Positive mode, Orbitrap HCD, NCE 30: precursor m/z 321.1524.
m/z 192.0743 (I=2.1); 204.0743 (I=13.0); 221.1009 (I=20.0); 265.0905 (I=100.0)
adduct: [M+H]+
candidate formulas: C10H20N6O6 (+2.2 ppm), C13H19F3N4O2 (-2.8 ppm), C13H25ClN4OS (+4.3 ppm), C14H23F2N2O2P (-4.4 ppm), C11H18F6N4 (+4.9 ppm); 19 CHNOPSFCl formulas within 5 ppm
formula: C13H19F3N4O2
fragments: 265.0905 C9H12F3N4O2+, 221.1009 C8H12F3N4+, 204.0743 C8H9F3N3+
smiles: n1nc2n(c1CNC(=O)OC(C)(C)C)CC(C(F)(F)F)CC2
